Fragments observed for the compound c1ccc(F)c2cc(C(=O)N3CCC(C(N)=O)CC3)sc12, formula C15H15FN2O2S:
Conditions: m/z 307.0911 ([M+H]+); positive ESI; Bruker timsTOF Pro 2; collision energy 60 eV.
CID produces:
Mass|rel_int
107.0293|100
151.0018|83
152.9972|5
178.9967|35
